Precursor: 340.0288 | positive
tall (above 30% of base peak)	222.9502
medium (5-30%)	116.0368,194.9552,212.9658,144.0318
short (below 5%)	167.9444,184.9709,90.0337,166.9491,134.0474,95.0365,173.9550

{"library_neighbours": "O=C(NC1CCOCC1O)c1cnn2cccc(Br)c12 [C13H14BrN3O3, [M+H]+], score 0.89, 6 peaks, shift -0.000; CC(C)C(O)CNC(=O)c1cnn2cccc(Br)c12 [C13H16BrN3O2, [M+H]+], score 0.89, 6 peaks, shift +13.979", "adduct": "[M+H]+", "formula": "C13H14BrN3O3", "precursor_ion": "C13H15BrN3O3+", "smiles": "O=C(NCC1COCCO1)c1cnn2cccc(Br)c12", "instrument": "Orbitrap ID-X", "collision_energy": "NCE 60"}
